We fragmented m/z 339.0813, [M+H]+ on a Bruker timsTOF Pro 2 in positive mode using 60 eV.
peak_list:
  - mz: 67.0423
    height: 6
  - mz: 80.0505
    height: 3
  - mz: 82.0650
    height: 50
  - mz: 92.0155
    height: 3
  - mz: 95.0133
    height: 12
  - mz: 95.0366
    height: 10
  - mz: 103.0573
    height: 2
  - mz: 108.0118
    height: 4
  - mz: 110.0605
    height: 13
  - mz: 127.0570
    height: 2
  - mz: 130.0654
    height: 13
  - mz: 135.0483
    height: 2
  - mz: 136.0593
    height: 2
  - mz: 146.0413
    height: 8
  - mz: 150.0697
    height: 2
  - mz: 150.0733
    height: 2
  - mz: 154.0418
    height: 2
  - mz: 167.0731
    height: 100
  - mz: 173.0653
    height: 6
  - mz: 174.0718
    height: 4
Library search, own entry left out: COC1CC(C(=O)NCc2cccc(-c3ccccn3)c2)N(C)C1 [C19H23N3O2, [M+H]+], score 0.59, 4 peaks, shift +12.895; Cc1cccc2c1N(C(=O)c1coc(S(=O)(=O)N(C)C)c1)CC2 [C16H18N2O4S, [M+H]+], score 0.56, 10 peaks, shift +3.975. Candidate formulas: C15H15FN2O4S (+1.1 ppm), C11H14N8OS2 (+2.4 ppm), C16H11FN6S (-2.9 ppm), C17H16ClFO4 (+5.6 ppm), C9H16Cl2N8O2 (-9.8 ppm); 105 CHNOPSFCl formulas within 10 ppm. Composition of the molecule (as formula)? C15H15FN2O4S. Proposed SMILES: CN(C)S(=O)(=O)c1cc(C(=O)N2CCc3ccc(F)cc32)co1.
